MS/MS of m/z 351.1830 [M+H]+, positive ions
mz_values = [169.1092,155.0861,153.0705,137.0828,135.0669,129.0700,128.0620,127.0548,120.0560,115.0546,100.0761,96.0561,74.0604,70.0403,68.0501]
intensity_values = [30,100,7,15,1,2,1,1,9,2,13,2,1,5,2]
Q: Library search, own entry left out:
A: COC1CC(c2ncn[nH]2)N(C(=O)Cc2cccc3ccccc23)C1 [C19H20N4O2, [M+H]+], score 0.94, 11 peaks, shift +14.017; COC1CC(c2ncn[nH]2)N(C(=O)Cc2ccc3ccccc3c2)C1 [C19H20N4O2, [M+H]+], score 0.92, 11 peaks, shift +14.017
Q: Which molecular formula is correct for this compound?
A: C20H22N4O2
Q: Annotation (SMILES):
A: COC1CC(c2ncn[nH]2)N(C(=O)C(C)c2ccc3ccccc3c2)C1
Q: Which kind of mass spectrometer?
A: Bruker timsTOF Pro 2
Q: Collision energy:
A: 40 eV
